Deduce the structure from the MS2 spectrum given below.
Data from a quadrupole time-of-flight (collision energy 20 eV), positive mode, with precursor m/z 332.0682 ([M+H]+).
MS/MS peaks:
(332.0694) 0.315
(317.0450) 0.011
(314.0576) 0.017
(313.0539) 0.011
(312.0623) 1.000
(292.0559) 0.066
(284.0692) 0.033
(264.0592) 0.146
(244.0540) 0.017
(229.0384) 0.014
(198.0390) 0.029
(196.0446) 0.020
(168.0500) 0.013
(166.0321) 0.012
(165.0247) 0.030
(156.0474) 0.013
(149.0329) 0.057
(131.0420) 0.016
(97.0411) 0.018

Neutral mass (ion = [M+H]+): 332.0682 - 1.0073 = 331.0609 Da.
Taking C13H12F3N3O2S from the 81 candidates at 10 ppm (+2.1 ppm error, RDBE 8).
Fragment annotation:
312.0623 C13H12F2N3O2S+, loss of hydrogen fluoride (FH)
292.0559 C13H11FN3O2S+, loss of F2H2
264.0592 C12H11FN3OS+, loss of CH2F2O
149.0329 C5H4F3N2+, loss of C8H9NO2S
Our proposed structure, CS(=O)c1cccc(NC(=O)Cn2ccc(C(F)(F)F)n2)c1, matches the formula C13H12F3N3O2S.
